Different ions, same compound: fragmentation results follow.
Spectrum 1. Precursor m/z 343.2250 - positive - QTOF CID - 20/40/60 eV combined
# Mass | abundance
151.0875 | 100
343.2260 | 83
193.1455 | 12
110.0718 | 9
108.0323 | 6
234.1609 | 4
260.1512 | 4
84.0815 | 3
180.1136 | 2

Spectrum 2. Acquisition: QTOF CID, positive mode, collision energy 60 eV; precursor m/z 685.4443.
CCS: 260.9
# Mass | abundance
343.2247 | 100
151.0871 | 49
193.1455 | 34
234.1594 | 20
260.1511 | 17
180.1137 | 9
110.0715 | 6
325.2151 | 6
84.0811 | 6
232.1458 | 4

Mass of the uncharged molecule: 342.2177 from 343.2250 as [M+H]+; 342.2185 from 685.4443 as [2M+H]+.
Give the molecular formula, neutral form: C18H26N6O
Major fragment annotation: from the [M+H]+ precursor, 234.1609 C13H20N3O+, 193.1455 C10H17N4+, 151.0875 C8H11N2O+, 110.0718 C5H8N3+
Any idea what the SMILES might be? Cc1ccc(NC2CCN(C(=O)c3cc(CC(C)C)n[nH]3)CC2)nn1
